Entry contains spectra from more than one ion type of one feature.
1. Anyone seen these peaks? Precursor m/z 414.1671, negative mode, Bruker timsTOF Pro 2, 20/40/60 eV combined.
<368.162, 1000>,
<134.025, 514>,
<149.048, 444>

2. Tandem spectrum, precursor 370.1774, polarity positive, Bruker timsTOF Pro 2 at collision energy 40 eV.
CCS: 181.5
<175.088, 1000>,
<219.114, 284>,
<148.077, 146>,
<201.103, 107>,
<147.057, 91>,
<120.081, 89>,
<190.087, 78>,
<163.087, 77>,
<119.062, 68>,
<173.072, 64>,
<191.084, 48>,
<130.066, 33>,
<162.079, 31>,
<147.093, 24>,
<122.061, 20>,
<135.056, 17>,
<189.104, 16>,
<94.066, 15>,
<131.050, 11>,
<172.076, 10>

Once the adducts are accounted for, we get 369.1689 from 414.1671 as [M+HCOO]-; 369.1701 from 370.1774 as [M+H]+.
Q: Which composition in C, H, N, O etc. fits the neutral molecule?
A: C20H23N3O4
Q: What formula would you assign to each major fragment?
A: from the [M+H]+ precursor, 219.114 C12H15N2O2+, 201.103 C12H13N2O+, 175.088 C10H11N2O+, 148.077 C9H10NO+, 147.057 C8H7N2O+
Q: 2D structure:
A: CCn1c(=O)n(CC(O)COc2ccc(NC(C)=O)cc2)c2ccccc21
